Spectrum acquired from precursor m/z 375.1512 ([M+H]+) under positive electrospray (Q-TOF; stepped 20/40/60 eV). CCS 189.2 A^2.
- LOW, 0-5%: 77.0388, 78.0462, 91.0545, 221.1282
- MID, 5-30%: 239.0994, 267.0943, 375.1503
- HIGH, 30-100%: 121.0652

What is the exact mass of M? 374.1442
Parent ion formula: C20H21F2N2O3+
Major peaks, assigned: 267.0943 C13H13F2N2O2+, 239.0994 C12H13F2N2O+, 121.0652 C8H9O+, 91.0545 C7H7+, 77.0388 C6H5+
Looking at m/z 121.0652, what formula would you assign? C8H9O+
Precursor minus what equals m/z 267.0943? C7H8O
Anything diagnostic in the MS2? 121.0652 = methoxybenzyl, 91.0545 = benzyl/tropylium, 77.0388 = phenyl
Which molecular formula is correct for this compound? C20H20F2N2O3
Total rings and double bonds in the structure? 11
Present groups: amide, lactam, methoxy, benzene ring, aryl fluoride
What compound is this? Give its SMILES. COc1ccc(CN2CCC(NC(=O)Cc3cc(F)ccc3F)C2=O)cc1
